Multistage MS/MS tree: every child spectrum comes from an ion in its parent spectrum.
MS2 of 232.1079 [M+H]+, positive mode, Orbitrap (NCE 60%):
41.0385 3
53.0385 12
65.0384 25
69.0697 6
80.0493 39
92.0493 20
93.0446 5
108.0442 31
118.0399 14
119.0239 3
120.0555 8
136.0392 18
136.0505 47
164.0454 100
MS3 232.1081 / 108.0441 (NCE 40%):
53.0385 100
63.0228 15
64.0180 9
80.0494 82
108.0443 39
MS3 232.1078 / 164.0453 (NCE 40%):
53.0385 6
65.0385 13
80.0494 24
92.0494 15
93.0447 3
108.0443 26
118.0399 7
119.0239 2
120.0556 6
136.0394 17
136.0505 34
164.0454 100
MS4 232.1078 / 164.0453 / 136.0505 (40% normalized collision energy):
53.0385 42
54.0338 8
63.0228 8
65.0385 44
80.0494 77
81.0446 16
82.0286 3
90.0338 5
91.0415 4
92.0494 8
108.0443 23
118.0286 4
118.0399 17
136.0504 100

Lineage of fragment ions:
C12H14N3O2+, minus C5H8 gives C7H6N3O2+, minus CO gives C6H6N3O+
- Deduce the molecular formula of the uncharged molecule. C12H13N3O2
- Translate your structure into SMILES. O=C(O)c1cnc2c(cnn2C2CCCC2)c1
